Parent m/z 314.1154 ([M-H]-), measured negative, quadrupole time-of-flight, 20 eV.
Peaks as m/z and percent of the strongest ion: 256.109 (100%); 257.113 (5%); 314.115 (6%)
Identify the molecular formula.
C16H17N3O4
SMILES:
CN(C(=O)c1cnn(C2CC2)c1)c1ccc(OCC(=O)O)cc1
